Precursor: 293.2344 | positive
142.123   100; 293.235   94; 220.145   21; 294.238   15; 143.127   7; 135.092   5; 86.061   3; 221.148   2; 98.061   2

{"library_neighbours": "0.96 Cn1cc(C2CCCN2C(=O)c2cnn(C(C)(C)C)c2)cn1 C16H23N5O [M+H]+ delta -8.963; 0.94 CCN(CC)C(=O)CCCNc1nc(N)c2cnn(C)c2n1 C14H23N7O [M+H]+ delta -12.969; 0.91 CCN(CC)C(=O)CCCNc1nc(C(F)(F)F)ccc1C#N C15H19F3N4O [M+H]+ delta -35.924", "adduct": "[M+H]+", "neutral_mass": "292.2263", "formula": "C16H28N4O", "groups": "amide, tertiary amine, pyrrolidine, pyrazole", "smiles": "CC(C)CNC(=O)CCCN1CCC(c2cnn(C)c2)C1", "instrument": "Bruker timsTOF Pro 2", "collision_energy": "20 eV", "ccs": "181.3"}
